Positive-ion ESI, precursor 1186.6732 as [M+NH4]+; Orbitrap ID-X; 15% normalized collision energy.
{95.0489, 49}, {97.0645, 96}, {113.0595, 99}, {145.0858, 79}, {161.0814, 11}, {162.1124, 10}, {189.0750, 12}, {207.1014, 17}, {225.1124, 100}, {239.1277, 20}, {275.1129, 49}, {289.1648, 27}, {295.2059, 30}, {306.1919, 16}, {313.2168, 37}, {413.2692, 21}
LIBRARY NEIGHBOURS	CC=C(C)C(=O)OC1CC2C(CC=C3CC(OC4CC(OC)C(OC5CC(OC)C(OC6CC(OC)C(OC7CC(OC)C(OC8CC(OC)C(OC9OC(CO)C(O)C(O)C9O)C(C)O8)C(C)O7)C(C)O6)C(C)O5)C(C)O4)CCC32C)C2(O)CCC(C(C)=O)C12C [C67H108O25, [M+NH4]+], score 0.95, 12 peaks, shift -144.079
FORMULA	C60H96O22
PRECURSOR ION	C60H100NO22+
FRAGMENTS	113.0595 C6H9O2+; 97.0645 C6H9O+; 95.0489 C6H7O+
RDBE	13
CLASS	Steroids and steroid derivatives
NP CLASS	Terpenoids > Steroids
NAME	Hoodigoside I
SMILES	CC=C(C)C(=O)OC1CC2C(CC=C3CC(OC4CC(OC)C(OC5CC(OC)C(OC6CC(OC)C(OC7CC(OC)C(OC8OC(CO)C(O)C(O)C8O)C(C)O7)C(C)O6)C(C)O5)C(C)O4)CCC32C)C2(O)CCC(C(C)=O)C12C
REPORTED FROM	Hoodia gordonii
